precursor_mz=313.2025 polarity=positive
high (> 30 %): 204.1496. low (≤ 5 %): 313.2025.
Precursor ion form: [M+H]+. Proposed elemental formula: C18H24N4O. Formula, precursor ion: C18H25N4O+. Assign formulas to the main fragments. 204.1496 C12H18N3+. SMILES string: Cc1cc(OCC2CCN(c3ncnc(C)c3C)CC2)ccn1. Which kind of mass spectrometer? Orbitrap ID-X. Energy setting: NCE 15.
